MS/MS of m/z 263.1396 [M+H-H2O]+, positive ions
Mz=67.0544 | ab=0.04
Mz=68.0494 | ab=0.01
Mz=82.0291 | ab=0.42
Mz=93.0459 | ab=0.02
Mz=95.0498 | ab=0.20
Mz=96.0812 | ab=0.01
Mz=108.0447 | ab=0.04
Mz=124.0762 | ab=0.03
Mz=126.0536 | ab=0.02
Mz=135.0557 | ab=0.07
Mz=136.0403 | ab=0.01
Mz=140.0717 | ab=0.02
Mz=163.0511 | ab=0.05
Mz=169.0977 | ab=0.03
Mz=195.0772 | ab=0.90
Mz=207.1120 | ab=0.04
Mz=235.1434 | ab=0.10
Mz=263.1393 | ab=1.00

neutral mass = 280.1423
formula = C14H20N2O4
precursor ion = C14H19N2O3+
fragments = 195.0772 C9H11N2O3+; 95.0498 C6H7O+; 82.0291 C4H4NO+
smiles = COCc1cc(C2CN(C(=O)C(C)(O)C3CC3)C2)no1
name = 2-cyclopropyl-2-hydroxy-1-{3-[5-(methoxymethyl)-1,2-oxazol-3-yl]azetidin-1-yl}propan-1-one
instrument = Bruker timsTOF Pro 2
collision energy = 20 eV
ccs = 162.7
